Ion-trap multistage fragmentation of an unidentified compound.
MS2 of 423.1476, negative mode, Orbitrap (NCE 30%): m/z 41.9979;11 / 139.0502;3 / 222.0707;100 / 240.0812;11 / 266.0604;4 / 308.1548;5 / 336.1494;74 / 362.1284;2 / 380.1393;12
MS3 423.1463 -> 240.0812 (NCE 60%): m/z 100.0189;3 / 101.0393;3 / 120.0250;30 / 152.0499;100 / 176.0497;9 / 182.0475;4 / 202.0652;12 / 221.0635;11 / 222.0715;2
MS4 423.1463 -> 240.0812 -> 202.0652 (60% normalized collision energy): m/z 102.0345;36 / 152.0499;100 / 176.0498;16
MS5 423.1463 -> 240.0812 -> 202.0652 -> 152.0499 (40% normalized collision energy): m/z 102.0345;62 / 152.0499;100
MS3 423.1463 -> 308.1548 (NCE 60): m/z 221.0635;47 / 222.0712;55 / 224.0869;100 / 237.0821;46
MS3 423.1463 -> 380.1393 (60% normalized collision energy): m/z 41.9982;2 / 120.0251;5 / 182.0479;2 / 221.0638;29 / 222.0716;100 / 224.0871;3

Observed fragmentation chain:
C22H20FN4O4- -(C3HNO4)-> C19H19FN3-
C22H20FN4O4- -(CHNO)-> C21H19FN3O3-
Which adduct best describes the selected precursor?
[M-H]-
Top-ranked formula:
C22H21FN4O4
Name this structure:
EiM08-22274
Top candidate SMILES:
NC(=O)NCCCC(NC(=O)c1cc(-c2ccc(F)cc2)nc2ccccc12)C(=O)O
